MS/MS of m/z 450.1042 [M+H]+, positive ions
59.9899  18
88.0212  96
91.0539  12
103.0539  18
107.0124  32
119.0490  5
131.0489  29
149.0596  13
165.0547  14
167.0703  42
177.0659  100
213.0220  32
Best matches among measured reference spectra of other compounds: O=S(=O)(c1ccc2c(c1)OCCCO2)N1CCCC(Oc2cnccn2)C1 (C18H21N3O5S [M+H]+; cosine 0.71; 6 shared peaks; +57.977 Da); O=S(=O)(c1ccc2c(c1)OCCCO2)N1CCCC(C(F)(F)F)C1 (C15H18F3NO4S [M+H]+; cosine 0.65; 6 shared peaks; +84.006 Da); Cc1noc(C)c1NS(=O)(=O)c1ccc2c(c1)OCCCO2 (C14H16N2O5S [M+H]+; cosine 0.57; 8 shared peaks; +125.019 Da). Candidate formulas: C21H23NO6S2 (+0.5 ppm), C20H10F3N9O (+2.0 ppm), C23H25Cl2NO2S (-3.1 ppm); 149 CHNOPSFCl formulas within 5 ppm. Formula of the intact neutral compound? C21H23NO6S2. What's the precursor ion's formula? C21H24NO6S2+. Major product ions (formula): 213.0220 C9H9O4S+; 149.0596 C9H9O2+; 131.0489 C9H7O+; 107.0124 C6H3O2+; 103.0539 C8H7+; 91.0539 C7H7+; 88.0212 C3H6NS+; 59.9899 CH2NS+. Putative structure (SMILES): O=S(=O)(c1ccc2c(c1)OCCCO2)N1CCSC(c2ccc3c(c2)OCO3)CC1. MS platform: Orbitrap ID-X. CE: 60% (normalized).
